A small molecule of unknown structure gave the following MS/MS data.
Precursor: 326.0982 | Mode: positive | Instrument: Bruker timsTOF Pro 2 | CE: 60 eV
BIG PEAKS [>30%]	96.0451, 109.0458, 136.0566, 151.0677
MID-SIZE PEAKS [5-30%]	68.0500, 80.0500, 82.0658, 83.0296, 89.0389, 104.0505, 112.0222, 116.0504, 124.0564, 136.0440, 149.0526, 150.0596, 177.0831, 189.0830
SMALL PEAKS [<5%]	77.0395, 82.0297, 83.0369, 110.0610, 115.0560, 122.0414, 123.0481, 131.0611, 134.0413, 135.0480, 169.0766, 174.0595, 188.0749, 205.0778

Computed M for [M+H]+: 326.0982 - 1.0073 = 325.0909
68 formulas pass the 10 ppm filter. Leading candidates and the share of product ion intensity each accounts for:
C9H11F4N7O2 -0.3 ppm, 100%
C10H15F3N5O2P -1.9 ppm, 100%
C12H10F3N7O +3.2 ppm, 99%
C14H16FN3O3S +3.9 ppm, 100%
Equal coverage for C14H16FN3O3S and C9H11F4N7O2 in the MS/MS; the formula we report is C14H16FN3O3S (+3.9 ppm, RDBE 8).
My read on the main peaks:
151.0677 C8H8FN2+, loss of C6H9NO3S
150.0596 C5H12NO2S+, loss of C9H5FN2O
149.0526 C8H6FN2+, loss of C6H11NO3S
109.0458 C7H6F+, loss of C7H11N3O3S; fluorobenzyl
82.0658 C5H8N+, loss of C9H9FN2O3S
Proposed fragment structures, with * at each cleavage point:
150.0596 *CC1CNCCS1(=O)=O
109.0458 *c1ccc(C)cc1F
The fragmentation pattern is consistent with n1oc(CC2CNCCS2(=O)=O)nc1-c1ccc(C)cc1F, formula C14H16FN3O3S.
